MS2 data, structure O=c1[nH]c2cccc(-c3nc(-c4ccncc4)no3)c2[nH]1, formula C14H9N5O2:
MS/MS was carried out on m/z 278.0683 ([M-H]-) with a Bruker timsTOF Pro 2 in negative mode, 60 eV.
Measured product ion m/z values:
strong (>30%): 129.032 157.028 196.051 223.062
medium (5-30%): 102.020 103.029 [C6H3N2-] 118.041 [C6H4N3-] 121.040 131.025 [C7H3N2O-] 146.038 175.032
weak (<5%): 142.042 248.056
